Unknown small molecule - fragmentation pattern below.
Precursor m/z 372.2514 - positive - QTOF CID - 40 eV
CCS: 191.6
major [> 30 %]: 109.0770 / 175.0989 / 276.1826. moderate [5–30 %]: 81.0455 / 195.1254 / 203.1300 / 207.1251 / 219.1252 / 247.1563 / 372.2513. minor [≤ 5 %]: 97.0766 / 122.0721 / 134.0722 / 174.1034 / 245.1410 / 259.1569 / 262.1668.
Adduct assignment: [M+H]+. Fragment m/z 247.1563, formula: C13H19N4O+. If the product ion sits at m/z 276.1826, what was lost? C5H8N2. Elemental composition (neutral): C19H29N7O. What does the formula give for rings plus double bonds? 9. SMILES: n1c(C(=O)N(C)C)nc(C)c(C)c1N1CCC(NCc2nccn2CC)C1.
